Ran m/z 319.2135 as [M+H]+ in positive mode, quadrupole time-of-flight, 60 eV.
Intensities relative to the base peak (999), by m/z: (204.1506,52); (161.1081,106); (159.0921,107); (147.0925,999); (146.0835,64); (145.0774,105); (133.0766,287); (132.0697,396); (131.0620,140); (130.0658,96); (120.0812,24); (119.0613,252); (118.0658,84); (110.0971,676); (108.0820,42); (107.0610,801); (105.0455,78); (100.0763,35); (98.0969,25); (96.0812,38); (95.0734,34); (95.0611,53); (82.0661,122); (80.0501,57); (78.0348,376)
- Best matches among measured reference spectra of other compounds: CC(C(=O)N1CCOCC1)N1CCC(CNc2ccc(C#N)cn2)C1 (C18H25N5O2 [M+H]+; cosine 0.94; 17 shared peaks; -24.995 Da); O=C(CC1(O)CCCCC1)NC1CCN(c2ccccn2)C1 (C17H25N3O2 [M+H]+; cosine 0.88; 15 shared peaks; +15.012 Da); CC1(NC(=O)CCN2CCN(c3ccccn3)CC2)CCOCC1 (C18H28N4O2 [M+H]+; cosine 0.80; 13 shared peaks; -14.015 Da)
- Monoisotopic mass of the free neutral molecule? 318.2056
- Which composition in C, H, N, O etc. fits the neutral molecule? C17H26N4O2
- Assign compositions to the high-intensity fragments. 147.0925 C9H11N2+, 133.0766 C8H9N2+, 132.0697 C8H8N2+, 131.0620 C8H7N2+, 119.0613 C7H7N2+, 110.0971 C7H12N+, 107.0610 C6H7N2+, 78.0348 C5H4N+
- Molecule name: 1-(morpholin-4-yl)-2-(3-{[(pyridin-2-yl)amino]methyl}pyrrolidin-1-yl)propan-1-one
- Canonical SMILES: c1ccc(NCC2CCN(C(C)C(=O)N3CCOCC3)C2)nc1
